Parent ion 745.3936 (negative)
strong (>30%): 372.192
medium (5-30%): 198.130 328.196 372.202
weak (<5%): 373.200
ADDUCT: [2M-H]-
FORMULA: C20H27N3O4
SMILES: c1(C2CN(C(=O)C3CC(=O)N(CCN(C)C)C3)CC2C(=O)O)ccccc1
INSTRUMENT: Bruker timsTOF Pro 2
COLLISION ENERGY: 40 eV
CCS: 272.2
